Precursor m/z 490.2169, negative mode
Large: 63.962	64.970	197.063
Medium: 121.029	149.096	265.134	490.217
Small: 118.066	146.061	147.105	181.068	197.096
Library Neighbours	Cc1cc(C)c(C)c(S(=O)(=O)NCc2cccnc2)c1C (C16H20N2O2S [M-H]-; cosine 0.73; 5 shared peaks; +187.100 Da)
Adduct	[M-H]-
Candidate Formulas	C28H33N3O3S (-0.2 ppm), C29H26FN7 (+1.6 ppm), C26H38NO4PS (-3.5 ppm); 107 CHNOPSFCl formulas within 5 ppm
Formula	C28H33N3O3S
Fragments	265.134 C17H17N2O-, 197.063 C10H13O2S-, 118.066 C8H8N-, 64.970 HO2S-, 63.962 O2S-
Smiles	CC(C)(C)c1ccc(S(=O)(=O)NCc2ccc(C(=O)N3CCN(c4ccccc4)CC3)cc2)cc1
Instrument	Orbitrap ID-X
Collision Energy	NCE 60%
